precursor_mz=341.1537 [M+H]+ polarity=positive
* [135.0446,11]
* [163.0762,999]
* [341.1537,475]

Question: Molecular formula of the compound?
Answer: C16H24N2O4S
Question: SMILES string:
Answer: c12cccc(CNC3CCCN(S(C)(=O)=O)C3)c1OCCCO2
Question: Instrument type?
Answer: Bruker timsTOF Pro 2
Question: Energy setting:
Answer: 20 eV
Question: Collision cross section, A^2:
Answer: 175.4
